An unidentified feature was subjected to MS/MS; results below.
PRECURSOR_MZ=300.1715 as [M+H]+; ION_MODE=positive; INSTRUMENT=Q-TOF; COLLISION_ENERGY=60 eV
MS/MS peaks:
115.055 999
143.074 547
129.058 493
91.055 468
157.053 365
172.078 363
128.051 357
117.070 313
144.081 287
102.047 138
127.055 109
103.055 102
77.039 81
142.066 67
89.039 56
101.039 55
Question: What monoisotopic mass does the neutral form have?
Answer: 299.1634
Question: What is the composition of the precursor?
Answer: C17H22N3O2+
Question: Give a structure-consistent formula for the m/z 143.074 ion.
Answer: C10H9N+
Question: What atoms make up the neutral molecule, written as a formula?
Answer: C17H21N3O2
Question: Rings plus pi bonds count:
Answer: 9
Question: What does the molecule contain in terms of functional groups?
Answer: amide; nitrile; benzene ring; pyrrolidine
Question: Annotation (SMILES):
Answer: CC1CN(C(=O)c2ccc(C(C)(C)C#N)cc2)CC1C(N)=O
